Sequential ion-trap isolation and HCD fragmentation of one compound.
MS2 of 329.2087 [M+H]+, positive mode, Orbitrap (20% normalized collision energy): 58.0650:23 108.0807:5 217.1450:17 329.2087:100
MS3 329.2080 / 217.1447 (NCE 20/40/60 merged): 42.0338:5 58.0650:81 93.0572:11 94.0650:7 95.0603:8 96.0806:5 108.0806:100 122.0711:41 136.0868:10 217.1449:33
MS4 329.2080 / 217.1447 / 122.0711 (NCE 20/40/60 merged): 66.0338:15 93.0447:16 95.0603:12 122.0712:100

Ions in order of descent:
C17H25N6O+, minus C5H8N2O gives C12H17N4+, minus C6H9N gives C6H8N3+
{"formula": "C17H24N6O", "smiles": "Cc1ccc(N2CC3CN(Cc4nc(C(C)C)no4)CC3C2)nn1"}
